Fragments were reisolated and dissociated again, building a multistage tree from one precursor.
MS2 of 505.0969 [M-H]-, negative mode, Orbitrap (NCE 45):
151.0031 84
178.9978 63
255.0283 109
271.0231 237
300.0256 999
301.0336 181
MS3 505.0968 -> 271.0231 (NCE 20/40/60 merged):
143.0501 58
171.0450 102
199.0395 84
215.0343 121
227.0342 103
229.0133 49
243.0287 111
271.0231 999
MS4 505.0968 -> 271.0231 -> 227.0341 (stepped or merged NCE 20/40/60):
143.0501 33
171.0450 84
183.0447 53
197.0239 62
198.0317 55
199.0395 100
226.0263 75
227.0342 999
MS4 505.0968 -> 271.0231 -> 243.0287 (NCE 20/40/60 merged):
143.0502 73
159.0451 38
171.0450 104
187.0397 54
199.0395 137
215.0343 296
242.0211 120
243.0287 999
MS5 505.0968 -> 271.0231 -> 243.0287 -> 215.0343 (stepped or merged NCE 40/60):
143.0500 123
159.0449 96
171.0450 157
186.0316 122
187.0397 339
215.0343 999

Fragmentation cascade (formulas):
C23H21O13- -(C9H14O7)-> C14H7O6- -(CO2)-> C13H7O4-
C23H21O13- -(C9H14O7)-> C14H7O6- -(CO)-> C13H7O5- -(CO)-> C12H7O4-
1. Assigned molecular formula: C23H22O13
2. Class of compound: Flavonoids / Flavonoid glycosides
3. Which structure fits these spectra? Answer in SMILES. C1(O)C(Oc2c(-c3ccc(O)c(O)c3)oc3cc(O)cc(O)c3c2=O)OC(COC(C)=O)C(O)C1O
4. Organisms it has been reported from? Morus alba, Consolida oliveriana, Morus indica, Morus bombycis, among others
